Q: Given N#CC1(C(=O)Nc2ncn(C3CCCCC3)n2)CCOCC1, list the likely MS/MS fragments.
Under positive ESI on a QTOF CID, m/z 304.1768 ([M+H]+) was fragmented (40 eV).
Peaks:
Tall (over 30%): [80.050 82.065 110.060 111.030 164.093 222.099]
Medium (5 to 30%): [97.051 109.076 112.076 160.062 194.104 204.088]
